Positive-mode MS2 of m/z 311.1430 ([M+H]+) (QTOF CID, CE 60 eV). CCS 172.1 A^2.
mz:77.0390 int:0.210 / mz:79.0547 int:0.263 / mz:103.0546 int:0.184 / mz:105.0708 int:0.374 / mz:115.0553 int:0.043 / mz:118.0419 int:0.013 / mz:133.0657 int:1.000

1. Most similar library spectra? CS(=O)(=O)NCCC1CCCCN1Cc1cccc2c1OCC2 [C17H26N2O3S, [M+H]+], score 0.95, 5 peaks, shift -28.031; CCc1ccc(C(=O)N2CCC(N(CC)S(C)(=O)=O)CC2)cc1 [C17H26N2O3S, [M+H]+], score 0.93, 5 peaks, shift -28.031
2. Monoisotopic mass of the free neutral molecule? 310.1351
3. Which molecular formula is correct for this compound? C15H22N2O3S
4. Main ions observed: 133.0657 C9H9O+, 115.0553 C9H7+, 105.0708 C8H9+, 103.0546 C8H7+, 79.0547 C6H7+, 77.0390 C6H5+
5. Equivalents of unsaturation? 6
6. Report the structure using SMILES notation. CCNS(=O)(=O)C1CCN(Cc2ccc3c(c2)CCO3)C1
